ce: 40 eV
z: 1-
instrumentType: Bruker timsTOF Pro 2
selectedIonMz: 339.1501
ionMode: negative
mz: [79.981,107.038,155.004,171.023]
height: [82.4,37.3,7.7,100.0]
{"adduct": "[M-H]-", "neutral_mass": "340.1569", "precursor_ion": "C15H23N4O3S-", "fragments": "171.023 C6H7N2O2S-, 79.981 H2NO2S-", "formula": "C15H24N4O3S", "rdbe": "6", "groups": "amide, tertiary amine, sulfonamide, pyridine, pyrrolidine", "smiles": "CCCN1CCCC1CNC(=O)c1cc(S(N)(=O)=O)cnc1C"}
